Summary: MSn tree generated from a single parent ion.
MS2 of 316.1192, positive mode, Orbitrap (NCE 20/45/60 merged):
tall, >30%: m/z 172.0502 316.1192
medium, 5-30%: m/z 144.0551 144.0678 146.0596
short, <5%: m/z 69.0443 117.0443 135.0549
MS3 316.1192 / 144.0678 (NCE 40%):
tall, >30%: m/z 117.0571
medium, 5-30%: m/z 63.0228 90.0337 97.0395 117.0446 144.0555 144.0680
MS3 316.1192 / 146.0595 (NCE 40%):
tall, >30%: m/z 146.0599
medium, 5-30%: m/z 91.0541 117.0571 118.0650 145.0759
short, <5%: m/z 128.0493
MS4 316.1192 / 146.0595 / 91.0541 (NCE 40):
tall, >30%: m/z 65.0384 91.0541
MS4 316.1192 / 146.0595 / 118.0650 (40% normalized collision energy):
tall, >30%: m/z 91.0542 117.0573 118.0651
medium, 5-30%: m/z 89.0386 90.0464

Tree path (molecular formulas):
C18H14N5O+, minus C9H6N3O gives C9H8N2+
Give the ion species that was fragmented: [M+H]+
What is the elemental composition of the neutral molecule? C18H13N5O
Canonical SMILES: c1(NC(=O)c2ccc(-n3cccn3)nc2)cccc2ncccc12
What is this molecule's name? 6-(1H-pyrazol-1-yl)-N-(5-quinolinyl)nicotinamide
